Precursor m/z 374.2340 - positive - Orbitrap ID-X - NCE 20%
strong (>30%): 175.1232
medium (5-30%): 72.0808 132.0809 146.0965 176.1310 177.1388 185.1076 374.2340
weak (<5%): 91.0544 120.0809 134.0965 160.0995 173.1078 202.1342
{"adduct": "[M+H]+", "neutral_mass": "373.2266", "precursor_ion": "C23H28N5+", "fragments": "185.1076 C12H13N2+; 177.1388 C11H17N2+; 175.1232 C11H15N2+", "diagnostic_ions": "91.0544 = benzyl/tropylium", "formula": "C23H27N5", "rdbe": "13", "class": "Azoles / Pyrazoles", "groups": "tertiary amine; benzene ring; piperazine; pyrazole", "smiles": "Cc1nn(-c2ccccc2)c(C)c1C=NN1CCN(Cc2ccccc2)CC1", "name": "SANT-1"}
